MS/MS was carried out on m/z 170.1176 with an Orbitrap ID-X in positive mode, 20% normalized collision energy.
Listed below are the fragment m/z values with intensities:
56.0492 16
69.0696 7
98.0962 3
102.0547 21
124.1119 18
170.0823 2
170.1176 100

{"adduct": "[M+H]+", "formula": "C9H15NO2", "smiles": "C1CCCC1N1CCC1C(=O)O", "name": "1-cyclopentylazetidine-2-carboxylic Acid"}
